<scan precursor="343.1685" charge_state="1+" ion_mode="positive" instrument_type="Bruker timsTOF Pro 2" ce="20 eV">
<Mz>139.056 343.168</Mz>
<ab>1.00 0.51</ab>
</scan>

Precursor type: [M+H]+
What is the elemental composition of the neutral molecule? C17H19FN6O
DBE: 11
Detected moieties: methoxy; tertiary amine; benzene ring; piperazine; aryl fluoride
Write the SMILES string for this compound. COc1ccc(CN2CCN(c3ccc4nncn4n3)CC2)cc1F
